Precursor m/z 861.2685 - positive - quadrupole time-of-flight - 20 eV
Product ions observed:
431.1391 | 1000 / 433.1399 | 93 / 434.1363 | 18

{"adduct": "[2M+H]+", "neutral_mass": "430.1311", "formula": "C20H22N4O5S"}
